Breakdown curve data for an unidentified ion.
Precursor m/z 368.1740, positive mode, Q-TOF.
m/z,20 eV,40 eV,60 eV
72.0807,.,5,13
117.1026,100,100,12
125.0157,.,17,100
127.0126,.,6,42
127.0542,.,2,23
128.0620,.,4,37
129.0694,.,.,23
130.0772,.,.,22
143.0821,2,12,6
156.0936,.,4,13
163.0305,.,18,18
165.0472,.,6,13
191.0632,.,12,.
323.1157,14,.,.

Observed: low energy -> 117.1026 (C5H13N2O+) base peak; high energy -> 125.0157 (C7H6Cl+) base peak.
Adduct: [M+H]+
Fragments: 323.1157 C16H20ClN2O3+; 191.0632 C12H12Cl+; 165.0472 C10H10Cl+; 163.0305 C10H8Cl+; 156.0936 C12H12+; 143.0821 C6H11N2O2+; 130.0772 C10H10+; 129.0694 C10H9+
Formula: C18H26ClN3O3
Smiles: CCNC(=O)C(C)NC(=O)NCC1(c2cccc(Cl)c2)CCOCC1
